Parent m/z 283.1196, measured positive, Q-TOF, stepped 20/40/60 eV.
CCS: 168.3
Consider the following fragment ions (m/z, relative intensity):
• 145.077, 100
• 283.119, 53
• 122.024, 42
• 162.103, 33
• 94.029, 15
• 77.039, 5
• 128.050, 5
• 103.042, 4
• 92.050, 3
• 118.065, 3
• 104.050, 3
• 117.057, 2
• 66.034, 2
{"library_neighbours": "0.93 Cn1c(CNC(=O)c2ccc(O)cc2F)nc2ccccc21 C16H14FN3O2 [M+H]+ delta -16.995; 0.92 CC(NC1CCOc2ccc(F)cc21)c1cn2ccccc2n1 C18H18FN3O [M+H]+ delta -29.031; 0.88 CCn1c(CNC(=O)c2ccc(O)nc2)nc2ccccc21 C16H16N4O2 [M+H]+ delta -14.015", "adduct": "[M+H]+", "neutral_mass": "282.1117", "formula": "C15H14N4O2", "smiles": "Cn1c(CNC(=O)c2ccc(O)nc2)nc2ccccc21"}
